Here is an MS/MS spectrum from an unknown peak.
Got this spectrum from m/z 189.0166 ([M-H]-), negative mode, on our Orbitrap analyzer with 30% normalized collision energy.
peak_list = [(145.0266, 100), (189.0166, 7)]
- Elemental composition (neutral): C8H5F3O2
- Common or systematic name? 4-(Trifluoromethyl)benzoic acid
- What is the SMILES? O=C(O)c1ccc(C(F)(F)F)cc1
